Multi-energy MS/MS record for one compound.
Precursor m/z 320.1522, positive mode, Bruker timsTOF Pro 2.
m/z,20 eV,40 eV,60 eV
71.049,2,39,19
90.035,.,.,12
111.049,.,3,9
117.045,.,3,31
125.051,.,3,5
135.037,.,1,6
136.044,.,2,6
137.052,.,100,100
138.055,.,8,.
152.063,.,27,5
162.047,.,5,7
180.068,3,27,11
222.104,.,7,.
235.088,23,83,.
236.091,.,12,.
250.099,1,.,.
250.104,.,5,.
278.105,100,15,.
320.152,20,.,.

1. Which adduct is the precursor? [M+H]+
2. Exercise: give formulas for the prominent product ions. 278.105 C12H13FN5O2+, 180.068 C7H7FN5+, 71.049 C4H7O+
3. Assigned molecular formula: C15H18FN5O2
4. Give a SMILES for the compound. CC(C)n1nnnc1-c1ccc(NC(=O)C2CCCO2)cc1F
